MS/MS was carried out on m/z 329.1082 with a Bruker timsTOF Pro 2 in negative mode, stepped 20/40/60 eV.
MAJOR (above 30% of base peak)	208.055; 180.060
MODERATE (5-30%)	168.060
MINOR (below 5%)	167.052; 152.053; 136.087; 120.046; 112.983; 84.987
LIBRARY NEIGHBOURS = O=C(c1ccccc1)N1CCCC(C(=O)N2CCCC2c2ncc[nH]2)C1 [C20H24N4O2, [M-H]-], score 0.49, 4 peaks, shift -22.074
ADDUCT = [M-H]-
CANDIDATE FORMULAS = C16H18N4O2S (+1.3 ppm), C10H24Cl2N6S (-1.7 ppm), C13H19FN4O3S (-2.2 ppm), C17H19N2O3P (+6.5 ppm), C14H28Cl2O2S (-9.8 ppm); 67 CHNOPSFCl formulas within 10 ppm
FORMULA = C16H18N4O2S
FRAGMENTS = 208.055 C9H10N3OS-; 180.060 C8H10N3S-; 168.060 C7H10N3S-; 120.046 C7H6NO-
GROUPS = amide, imide, thioether, benzene ring
SMILES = C1CCCC1c1nnc(SCC(=O)NC(=O)c2ccccc2)[nH]1
